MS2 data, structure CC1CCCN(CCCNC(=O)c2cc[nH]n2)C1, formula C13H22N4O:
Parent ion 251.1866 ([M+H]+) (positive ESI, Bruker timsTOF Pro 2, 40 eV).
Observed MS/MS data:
ProductMz:
152.0824,124.0509,112.1127,95.0243,94.0400
Intensity:
0.21,0.31,0.03,1.00,0.09
CCS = 157.0
